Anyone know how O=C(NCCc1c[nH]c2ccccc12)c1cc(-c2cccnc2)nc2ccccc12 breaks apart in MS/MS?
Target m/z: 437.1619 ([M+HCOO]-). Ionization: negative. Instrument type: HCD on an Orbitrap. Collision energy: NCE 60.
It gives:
mz,intensity,formula
41.9980,98,CNO-
44.9976,19,
204.0682,14,
205.0760,100,
223.0867,14,
249.0657,4,
